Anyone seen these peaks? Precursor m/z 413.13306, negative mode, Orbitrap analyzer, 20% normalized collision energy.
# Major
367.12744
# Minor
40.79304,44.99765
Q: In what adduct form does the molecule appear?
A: [M+HCOO]-
Q: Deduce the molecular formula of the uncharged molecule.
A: C18H19F3N2O3
Q: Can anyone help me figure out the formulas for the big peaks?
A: 367.12744 C18H18F3N2O3-
Q: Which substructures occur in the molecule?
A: amide, methoxy, benzene ring, pyridine, trifluoromethyl
Q: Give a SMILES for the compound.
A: COCCn1cc(C(=O)NC(C)c2cccc(C(F)(F)F)c2)ccc1=O
